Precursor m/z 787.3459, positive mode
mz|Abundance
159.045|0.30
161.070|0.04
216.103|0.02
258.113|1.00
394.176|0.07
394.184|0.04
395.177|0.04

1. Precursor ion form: [2M+H]+
2. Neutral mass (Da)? 393.1689
3. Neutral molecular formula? C22H23N3O4
4. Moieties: amide, benzene ring
5. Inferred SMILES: O=C(CCN(CC)C(=O)C1=Cc2ccccc2OC1)Nc1ccc(C(N)=O)cc1
6. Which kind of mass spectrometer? Bruker timsTOF Pro 2
7. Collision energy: 40 eV
8. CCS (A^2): 270.7
